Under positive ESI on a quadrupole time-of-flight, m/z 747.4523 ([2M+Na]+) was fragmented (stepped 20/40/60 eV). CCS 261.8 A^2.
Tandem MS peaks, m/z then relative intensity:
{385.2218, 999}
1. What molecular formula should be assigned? C19H30N4O3
2. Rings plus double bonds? 7
